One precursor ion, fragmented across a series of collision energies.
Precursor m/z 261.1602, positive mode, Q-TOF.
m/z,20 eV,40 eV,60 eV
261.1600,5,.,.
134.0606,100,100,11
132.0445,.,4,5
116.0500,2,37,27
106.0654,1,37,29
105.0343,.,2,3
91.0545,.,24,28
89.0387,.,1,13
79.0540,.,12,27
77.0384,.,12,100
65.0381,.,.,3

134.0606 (C8H8NO+) rules the low-energy spectrum, and 77.0384 (C6H5+) rules the high-energy one.
Q: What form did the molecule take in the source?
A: [M+H]+
Q: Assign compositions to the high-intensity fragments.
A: 134.0606 C8H8NO+, 116.0500 C8H6N+, 106.0654 C7H8N+, 91.0545 C7H7+, 89.0387 C7H5+, 79.0540 C6H7+, 77.0384 C6H5+
Q: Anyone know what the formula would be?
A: C15H20N2O2
Q: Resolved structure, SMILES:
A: CNc1ccccc1C(=O)N1CCOC2CCCC21
